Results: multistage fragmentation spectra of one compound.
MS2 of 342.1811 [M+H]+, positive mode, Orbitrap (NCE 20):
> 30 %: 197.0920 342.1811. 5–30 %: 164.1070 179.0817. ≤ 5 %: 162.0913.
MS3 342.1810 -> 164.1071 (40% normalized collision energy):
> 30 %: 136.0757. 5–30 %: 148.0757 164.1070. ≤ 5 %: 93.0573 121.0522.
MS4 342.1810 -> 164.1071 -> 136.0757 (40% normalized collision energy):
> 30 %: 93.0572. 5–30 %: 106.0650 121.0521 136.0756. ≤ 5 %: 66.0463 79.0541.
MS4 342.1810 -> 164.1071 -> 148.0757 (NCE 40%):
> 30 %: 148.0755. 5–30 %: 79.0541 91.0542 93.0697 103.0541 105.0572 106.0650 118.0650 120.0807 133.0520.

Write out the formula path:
C19H24N3O3+ -(C9H10N2O2)-> C10H14NO+ -(C2H4)-> C8H10NO+
C19H24N3O3+ -(C9H10N2O2)-> C10H14NO+ -(CH4)-> C9H10NO+
Based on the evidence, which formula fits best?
C19H23N3O3
Candidate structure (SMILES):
COc1ccc2c(c1)CCCN2C(=O)c1n[nH]c2c1CC(C)OC2C
